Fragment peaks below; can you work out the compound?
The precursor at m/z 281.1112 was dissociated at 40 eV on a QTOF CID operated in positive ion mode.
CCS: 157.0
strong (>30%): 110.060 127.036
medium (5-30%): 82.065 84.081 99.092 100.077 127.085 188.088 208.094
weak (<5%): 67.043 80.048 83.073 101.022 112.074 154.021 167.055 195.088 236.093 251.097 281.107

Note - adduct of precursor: [M+H-CH3OH]+. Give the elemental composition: C15H18F2N2O3. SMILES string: c1c(F)ccc(CC(=O)N2CCCC2(COC)C(N)=O)c1F.
